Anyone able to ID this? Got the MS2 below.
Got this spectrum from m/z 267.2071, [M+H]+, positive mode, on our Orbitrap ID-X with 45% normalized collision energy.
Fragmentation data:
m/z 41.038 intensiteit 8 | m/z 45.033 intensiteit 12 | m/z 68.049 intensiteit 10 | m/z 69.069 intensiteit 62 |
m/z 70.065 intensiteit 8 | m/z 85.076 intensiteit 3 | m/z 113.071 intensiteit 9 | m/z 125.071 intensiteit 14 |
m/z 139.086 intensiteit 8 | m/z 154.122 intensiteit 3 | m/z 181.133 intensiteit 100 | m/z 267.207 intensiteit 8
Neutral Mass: 266.1994
Precursor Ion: C15H27N2O2+
Fragments: 181.133 C10H17N2O+; 125.071 C6H9N2O+; 113.071 C5H9N2O+; 70.065 C4H8N+; 69.069 C5H9+; 68.049 C4H6N+; 45.033 C2H5O+; 41.038 C3H5+
Formula: C15H26N2O2
Rdbe: 4
Smiles: CC(C)C1COC(C(C)(C)C2=NC(C(C)C)CO2)=N1
